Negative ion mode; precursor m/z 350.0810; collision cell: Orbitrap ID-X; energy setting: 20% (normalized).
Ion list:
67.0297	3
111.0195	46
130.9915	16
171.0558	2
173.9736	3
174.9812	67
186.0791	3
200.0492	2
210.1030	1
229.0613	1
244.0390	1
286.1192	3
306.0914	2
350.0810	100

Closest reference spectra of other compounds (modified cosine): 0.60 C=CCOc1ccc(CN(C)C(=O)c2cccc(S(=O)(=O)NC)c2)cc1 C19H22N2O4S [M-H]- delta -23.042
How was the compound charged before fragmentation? [M-H]-
Which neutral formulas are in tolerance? C18H13F4NO2 (+0.1 ppm), C10H24Cl2N3O4P (+0.4 ppm), C15H17N3O5S (-1.8 ppm), C11H13F4N7S (-1.9 ppm); 48 CHNOPSFCl formulas within 5 ppm
What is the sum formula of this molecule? C15H17N3O5S
Give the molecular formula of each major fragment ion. 174.9812 C4H3N2O4S-; 130.9915 C3H3N2O2S-; 111.0195 C4H3N2O2-; 67.0297 C3H3N2-
For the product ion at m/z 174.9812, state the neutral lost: C11H13NO
In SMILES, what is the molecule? COc1ccccc1CN(C1CC1)S(=O)(=O)c1[nH]ncc1C(=O)O
